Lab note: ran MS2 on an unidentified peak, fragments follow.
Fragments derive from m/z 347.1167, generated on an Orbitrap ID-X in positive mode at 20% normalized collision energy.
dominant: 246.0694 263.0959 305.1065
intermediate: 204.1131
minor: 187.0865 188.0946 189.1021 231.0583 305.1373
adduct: [M+H]+
precursor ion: C16H19N4O3S+
neutral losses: C2H2O (ketene) to 305.1065
formula: C16H18N4O3S
rdbe: 10
smiles: CC(=O)NC1=NN(C(C)=O)C2(S1)C(=O)N(C)c1c(C)cc(C)cc12
